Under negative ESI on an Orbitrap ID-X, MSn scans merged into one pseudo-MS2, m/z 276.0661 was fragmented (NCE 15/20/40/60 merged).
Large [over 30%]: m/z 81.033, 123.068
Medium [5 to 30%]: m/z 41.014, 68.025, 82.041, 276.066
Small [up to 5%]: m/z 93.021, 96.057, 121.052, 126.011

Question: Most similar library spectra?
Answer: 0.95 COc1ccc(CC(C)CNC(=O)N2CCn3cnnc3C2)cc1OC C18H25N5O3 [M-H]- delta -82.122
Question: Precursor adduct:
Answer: [M-H]-
Question: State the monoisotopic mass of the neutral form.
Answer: 277.0730
Question: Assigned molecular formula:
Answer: C12H12ClN5O
Question: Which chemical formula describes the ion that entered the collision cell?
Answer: C12H11ClN5O-
Question: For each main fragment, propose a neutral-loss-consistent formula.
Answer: 123.068 C5H7N4-, 82.041 C3H4N3-, 81.033 C3H3N3-, 68.025 C2H2N3-, 41.014 CHN2-
Question: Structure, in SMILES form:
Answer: O=C(Nc1ccccc1Cl)N1CCn2cnnc2C1
